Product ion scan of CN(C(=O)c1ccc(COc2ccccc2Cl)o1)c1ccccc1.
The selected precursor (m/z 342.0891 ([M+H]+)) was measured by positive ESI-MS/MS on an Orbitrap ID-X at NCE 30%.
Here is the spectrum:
strong (over 30%): 215.0943 [C13H13NO2+], 186.0913 [C12H12NO+]
medium (5 to 30%): 214.0865 [C13H12NO2+], 81.0332 [C5H5O+], 107.0727 [C7H9N+], 108.0204, 196.0757 [C13H10NO+]
weak (up to 5%): 134.0599 [C8H8NO+]
